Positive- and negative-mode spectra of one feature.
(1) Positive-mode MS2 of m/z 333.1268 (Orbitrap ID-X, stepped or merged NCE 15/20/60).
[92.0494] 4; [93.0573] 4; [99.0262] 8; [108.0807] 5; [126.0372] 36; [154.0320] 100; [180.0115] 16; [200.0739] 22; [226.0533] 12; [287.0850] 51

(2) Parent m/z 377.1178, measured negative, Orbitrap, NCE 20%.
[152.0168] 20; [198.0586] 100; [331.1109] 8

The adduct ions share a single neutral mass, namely 332.1195 from 333.1268 as [M+H]+; 332.1196 from 377.1178 as [M+HCOO]-.
Formula	C17H20N2O3S
Fragments	from the [M+H]+ precursor, 287.0850 C15H15N2O2S+; 200.0739 C9H14NO2S+; 180.0115 C8H6NO2S+; 154.0320 C7H8NOS+; 126.0372 C6H8NS+
Smiles	CCOC(=O)c1c(NC(=O)Nc2ccccc2C)sc(C)c1C
